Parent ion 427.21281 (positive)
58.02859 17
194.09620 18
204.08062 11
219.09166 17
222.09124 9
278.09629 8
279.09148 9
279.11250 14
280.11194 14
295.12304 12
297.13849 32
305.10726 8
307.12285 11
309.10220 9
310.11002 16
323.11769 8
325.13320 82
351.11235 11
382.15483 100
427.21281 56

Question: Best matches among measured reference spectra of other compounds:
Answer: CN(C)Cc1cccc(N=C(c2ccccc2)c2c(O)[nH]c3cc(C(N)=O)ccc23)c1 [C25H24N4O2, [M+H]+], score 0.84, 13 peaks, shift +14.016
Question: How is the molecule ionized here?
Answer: [M+H]+
Question: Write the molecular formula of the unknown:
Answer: C26H26N4O2
Question: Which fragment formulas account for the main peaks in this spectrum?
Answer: 382.15483 C24H20N3O2+, 325.13320 C22H17N2O+, 297.13849 C21H17N2+
Question: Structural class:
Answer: Indoles and derivatives / Indolecarboxylic acids and derivatives
Question: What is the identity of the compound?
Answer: MEK inhibitor
Question: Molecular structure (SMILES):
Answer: CNC(=O)c1ccc2c(C(=Nc3cccc(CN(C)C)c3)c3ccccc3)c(O)[nH]c2c1
Question: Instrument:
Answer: Orbitrap ID-X, MSn scans merged into one pseudo-MS2
Question: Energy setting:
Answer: NCE 20/30/40/60 merged
